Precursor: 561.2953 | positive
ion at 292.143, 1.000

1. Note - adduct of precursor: [2M+Na]+
2. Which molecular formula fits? C16H19N3O
3. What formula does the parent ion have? C32H38N6NaO2+
4. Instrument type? Bruker timsTOF Pro 2
5. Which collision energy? 40 eV
6. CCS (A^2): 242.4
